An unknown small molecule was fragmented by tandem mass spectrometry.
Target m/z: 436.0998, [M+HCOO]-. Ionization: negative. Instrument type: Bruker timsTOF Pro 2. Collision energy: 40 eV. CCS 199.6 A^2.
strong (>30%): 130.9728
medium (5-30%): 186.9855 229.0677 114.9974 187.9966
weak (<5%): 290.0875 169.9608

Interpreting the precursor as [M+HCOO]- gives M = 436.0998 - 44.9982, i.e. 391.1016 Da.
150 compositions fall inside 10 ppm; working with C18H21N3O3S2 (-2.1 ppm; RDBE 10).
Interpreting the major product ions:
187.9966 C5H6N3OS2-, loss of C14H16O4
130.9728 C3H3N2S2-, loss of C16H19NO5
Matched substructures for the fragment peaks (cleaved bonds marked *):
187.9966 *NC(=O)CSc1nnc(C)s1
130.9728 *Sc1nnc(C)s1
In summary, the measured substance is Cc1nnc(SCC(=O)NC2(c3ccc4c(c3)OCCO4)CCCC2)s1, of composition C18H21N3O3S2.
